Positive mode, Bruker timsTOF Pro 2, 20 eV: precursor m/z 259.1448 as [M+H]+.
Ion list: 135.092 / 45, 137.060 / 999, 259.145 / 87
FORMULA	C15H18N2O2
GROUPS	phenol; methoxy; benzene ring; pyridine
SMILES	COc1ccc(CN(C)c2cccc(C)n2)cc1O
